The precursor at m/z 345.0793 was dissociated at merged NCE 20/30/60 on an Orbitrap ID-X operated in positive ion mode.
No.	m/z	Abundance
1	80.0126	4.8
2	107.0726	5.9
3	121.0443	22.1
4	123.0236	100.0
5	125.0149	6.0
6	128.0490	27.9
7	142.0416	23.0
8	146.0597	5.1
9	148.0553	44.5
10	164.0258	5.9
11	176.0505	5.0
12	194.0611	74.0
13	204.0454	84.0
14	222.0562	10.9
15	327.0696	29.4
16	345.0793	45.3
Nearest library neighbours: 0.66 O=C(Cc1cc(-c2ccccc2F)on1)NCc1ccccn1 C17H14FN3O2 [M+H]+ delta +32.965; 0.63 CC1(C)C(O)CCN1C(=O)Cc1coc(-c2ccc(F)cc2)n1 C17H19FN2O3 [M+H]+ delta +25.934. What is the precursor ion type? [M+H]+. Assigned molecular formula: C18H14ClFN2O2. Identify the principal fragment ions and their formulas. 327.0696 C18H13ClFN2O+, 204.0454 C11H7FNO2+, 164.0258 C9H7ClN+, 148.0553 C9H7FN+, 142.0416 C7H9ClN+, 128.0490 C9H6N+, 125.0149 C7H6Cl+, 107.0726 C7H9N+. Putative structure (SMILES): c1ccc(Cl)c(C)c1NC(=O)Cc1cc(-c2ccc(F)cc2)on1.
